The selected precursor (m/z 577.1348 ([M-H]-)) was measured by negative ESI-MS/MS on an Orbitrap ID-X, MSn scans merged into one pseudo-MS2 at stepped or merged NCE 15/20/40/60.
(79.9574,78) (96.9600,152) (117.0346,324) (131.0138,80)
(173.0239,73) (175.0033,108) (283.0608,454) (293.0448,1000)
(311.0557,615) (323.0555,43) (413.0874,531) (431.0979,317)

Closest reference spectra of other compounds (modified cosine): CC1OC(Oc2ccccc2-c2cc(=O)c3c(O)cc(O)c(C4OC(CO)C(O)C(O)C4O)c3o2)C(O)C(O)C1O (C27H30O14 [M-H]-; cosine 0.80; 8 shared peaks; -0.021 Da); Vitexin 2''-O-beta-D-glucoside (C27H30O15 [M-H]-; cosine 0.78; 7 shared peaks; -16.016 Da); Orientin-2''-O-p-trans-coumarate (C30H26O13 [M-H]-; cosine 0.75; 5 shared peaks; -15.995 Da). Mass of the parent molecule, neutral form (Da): 578.1424. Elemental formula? C30H26O12. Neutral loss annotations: C9H6O2 (a coumaroyl unit) to 431.0979. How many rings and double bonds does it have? 18. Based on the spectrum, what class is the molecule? Phenylpropanoids and polyketides / Flavonoids. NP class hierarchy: Shikimates and Phenylpropanoids > Flavonoids > Flavones. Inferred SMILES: O=C(C=Cc1ccc(O)cc1)OC1C(c2c(O)cc(O)c3c(=O)cc(-c4ccc(O)cc4)oc23)OC(CO)C(O)C1O. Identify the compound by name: Vitexin 2''-O-p-coumarate.
